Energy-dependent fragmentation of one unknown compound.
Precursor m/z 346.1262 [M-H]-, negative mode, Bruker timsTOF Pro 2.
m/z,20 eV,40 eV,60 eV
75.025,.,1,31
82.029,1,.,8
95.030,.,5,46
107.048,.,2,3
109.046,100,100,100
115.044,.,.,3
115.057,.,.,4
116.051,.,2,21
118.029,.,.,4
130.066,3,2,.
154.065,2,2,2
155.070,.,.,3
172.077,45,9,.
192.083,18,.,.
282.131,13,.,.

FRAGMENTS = 192.083 C11H11FNO-, 172.077 C11H10NO-, 116.051 C8H6N-, 109.046 C7H6F-, 95.030 C6H4F-, 75.025 C6H3-
FORMULA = C19H19F2NO3
SMILES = O=C(O)C(c1ccccc1F)N1CCC(O)(Cc2ccc(F)cc2)C1
